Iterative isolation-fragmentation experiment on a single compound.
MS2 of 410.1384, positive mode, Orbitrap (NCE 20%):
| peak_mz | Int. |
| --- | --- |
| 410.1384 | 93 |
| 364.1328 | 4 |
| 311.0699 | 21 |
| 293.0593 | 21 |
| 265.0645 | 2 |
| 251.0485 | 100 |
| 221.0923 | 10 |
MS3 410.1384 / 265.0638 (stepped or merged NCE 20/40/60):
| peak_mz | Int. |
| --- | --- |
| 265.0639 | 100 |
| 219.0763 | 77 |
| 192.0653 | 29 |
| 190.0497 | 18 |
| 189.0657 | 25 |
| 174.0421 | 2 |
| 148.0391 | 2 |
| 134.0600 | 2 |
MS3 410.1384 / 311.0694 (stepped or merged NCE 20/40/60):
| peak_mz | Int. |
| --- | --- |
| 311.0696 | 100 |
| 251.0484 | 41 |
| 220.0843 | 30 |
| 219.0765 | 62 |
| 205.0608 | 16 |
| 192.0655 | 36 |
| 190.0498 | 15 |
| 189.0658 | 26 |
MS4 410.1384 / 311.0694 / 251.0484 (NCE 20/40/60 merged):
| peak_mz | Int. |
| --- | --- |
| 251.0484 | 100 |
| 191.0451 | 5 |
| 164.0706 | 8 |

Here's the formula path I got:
C18H24N3O6S+, minus C6H11NO3 gives C12H13N2O3S+
So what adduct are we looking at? [M+H]+. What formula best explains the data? C18H23N3O6S. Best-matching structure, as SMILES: COc1cc2[nH]c(CSCC(=O)NC(C(=O)O)C(C)C)nc(=O)c2cc1OC.
